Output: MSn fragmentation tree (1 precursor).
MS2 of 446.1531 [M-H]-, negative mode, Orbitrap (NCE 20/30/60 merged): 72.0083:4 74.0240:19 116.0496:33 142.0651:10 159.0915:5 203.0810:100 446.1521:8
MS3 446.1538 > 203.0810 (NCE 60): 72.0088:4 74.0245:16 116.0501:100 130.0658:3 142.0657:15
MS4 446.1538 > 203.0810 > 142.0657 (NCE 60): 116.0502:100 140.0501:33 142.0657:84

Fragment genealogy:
C25H24N3O3S- -(C14H13NOS)-> C11H11N2O2- -(CH3NO2)-> C10H8N-
What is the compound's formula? C25H25N3O3S. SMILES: CC(C)c1ccc(-c2nc(CC(=O)NC(Cc3c[nH]c4ccccc34)C(=O)O)cs2)cc1.
